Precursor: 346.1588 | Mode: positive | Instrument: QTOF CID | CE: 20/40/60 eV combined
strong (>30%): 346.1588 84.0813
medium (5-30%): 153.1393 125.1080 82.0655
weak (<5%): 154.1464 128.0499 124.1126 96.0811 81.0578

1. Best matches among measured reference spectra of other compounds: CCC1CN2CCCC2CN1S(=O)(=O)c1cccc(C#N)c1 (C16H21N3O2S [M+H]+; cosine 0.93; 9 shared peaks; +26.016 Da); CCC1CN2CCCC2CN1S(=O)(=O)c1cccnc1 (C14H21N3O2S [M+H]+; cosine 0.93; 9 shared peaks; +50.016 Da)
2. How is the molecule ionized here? [M+H]+
3. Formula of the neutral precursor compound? C18H23N3O2S
4. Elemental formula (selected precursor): C18H24N3O2S+
5. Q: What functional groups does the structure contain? tertiary amine, sulfonamide, benzene ring, pyridine, piperazine, pyrrolidine
6. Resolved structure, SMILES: CCC1CN2CCCC2CN1S(=O)(=O)c1cccc2cnccc12
